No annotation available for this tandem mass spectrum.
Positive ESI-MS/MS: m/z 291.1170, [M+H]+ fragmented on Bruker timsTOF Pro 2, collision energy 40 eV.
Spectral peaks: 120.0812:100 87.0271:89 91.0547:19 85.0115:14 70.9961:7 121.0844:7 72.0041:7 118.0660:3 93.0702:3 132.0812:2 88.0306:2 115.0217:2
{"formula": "C15H18N2O2S", "smiles": "CSC1(C(=O)N2CC(=O)N(C)c3ccccc3C2)CC1"}
